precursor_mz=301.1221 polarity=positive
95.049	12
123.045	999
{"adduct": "[M+H]+", "neutral_mass": "300.1144", "candidate_formulas": "C13H20N2O4S (+1.5 ppm), C15H22Cl2N2 (-3.9 ppm), C12H25ClO4S (-4.6 ppm), C13H20F4OS (-7.6 ppm); 44 CHNOPSFCl formulas within 10 ppm", "formula": "C13H20N2O4S", "fragments": "123.045 C7H7O2+", "smiles": "Cc1coc(C)c1C(=O)NCC1CCN(S(C)(=O)=O)C1", "instrument": "Bruker timsTOF Pro 2", "collision_energy": "40 eV", "ccs": "163.7"}
